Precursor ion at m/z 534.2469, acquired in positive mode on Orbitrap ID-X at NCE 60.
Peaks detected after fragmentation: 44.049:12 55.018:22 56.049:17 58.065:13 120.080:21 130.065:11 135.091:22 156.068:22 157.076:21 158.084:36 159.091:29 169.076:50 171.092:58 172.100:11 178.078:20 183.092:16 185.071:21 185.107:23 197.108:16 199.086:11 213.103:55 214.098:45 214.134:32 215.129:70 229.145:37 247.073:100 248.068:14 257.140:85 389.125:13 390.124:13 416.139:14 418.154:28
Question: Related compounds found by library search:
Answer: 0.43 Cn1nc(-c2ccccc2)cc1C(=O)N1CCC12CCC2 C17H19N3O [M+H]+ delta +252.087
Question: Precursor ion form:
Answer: [M+H]+
Question: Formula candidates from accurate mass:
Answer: C22H40ClF3N3O4P (-0.2 ppm), C30H30F3N5O (-1.2 ppm), C16H39N9O7S2 (-3.3 ppm); 135 CHNOPSFCl formulas within 5 ppm
Question: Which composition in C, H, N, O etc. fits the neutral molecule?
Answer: C30H30F3N5O
Question: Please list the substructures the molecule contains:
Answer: amide; secondary amine; aniline nitrogen; benzene ring; piperazine; pyrazole; trifluoromethyl
Question: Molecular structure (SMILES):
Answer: c1(-c2ccc(C(F)(F)F)cc2)ccc(-c2cc(CCC(=O)NC)n(-c3ccc(N4CCNCC4)cc3)n2)cc1
Question: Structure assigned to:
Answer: ILK-IN-2
